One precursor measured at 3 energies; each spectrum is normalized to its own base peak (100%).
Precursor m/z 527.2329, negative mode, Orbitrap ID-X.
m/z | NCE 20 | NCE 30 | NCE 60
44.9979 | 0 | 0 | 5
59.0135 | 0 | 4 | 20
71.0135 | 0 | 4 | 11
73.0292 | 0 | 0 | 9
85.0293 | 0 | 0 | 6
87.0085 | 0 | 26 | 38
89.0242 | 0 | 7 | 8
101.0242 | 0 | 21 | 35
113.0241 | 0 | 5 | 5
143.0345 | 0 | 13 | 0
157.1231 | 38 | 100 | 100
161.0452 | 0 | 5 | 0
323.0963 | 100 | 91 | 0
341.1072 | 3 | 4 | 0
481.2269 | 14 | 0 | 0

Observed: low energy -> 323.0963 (C12H19O10-) base peak; high energy -> 157.1231 (C9H17O2-) base peak.
{"adduct": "[M+HCOO]-", "fragments": "481.2269 C21H37O12-, 323.0963 C12H19O10-, 157.1231 C9H17O2-, 143.0345 C6H7O4-, 101.0242 C4H5O3-, 87.0085 C3H3O3-, 71.0135 C3H3O2-, 59.0135 C2H3O2-", "formula": "C21H38O12", "class": "Lipids and lipid-like molecules / Saccharolipids", "smiles": "CC(C)CCCCCC(=O)OCC1OC(OC2OC(CO)C(O)C(O)C2O)C(O)C(O)C1O"}
